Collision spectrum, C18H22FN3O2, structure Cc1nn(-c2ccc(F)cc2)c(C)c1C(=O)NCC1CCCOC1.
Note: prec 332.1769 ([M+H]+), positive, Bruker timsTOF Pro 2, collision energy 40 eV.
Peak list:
m/z Intensität Zuordnung
135.0484 2
136.0568 2
148.0565 4
150.0722 2
151.0676 3
189.0824 2 C11H10FN2+
191.0985 34 C11H12FN2+
217.0778 100 C12H10FN2O+
Collision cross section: 183.3
